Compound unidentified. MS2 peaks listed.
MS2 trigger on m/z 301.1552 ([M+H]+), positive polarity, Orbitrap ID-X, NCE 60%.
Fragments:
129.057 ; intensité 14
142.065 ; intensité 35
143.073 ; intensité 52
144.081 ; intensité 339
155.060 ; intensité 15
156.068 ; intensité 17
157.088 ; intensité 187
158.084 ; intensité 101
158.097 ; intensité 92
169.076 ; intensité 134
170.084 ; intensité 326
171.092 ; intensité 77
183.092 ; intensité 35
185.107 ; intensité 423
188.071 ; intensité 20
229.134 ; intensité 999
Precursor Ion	C17H21N2O3+
Formula	C17H20N2O3
Rdbe	9
Smiles	CCOC(=O)c1cnc2ccc(C)cc2c1N1CCOCC1
